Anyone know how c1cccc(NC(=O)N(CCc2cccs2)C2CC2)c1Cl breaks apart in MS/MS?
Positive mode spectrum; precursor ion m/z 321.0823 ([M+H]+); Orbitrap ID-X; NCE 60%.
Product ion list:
44.9792|3%
67.0539|10%
70.0647|19%
78.0460|2%
95.0487|7%
105.0443|3%
111.0259|100%
126.0100|3%
